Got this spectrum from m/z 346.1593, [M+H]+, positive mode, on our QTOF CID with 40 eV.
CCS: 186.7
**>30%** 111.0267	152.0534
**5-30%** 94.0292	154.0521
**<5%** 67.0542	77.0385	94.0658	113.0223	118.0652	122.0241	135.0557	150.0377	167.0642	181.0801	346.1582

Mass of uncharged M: 345.1511
Formula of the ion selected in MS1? C18H24N3O2S+
Fragment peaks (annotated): 154.0521 C10H6N2+; 152.0534 C8H10NS+; 135.0557 C7H7N2O+; 111.0267 C6H7S+; 94.0292 C5H4NO+
Peak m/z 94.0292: C5H4NO+
Which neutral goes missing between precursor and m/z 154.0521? C8H18NO2S
Best-fit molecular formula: C18H23N3O2S
Number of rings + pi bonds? 9
Substructures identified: amide, pyridine, thiazole
Q: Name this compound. N-methyl-N-(2-methyl-4,5,6,7-tetrahydro-1,3-benzothiazol-7-yl)-6-(propan-2-yloxy)pyridine-2-carboxamide
Structural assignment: Cc1nc2c(s1)C(N(C)C(=O)c1cccc(OC(C)C)n1)CCC2
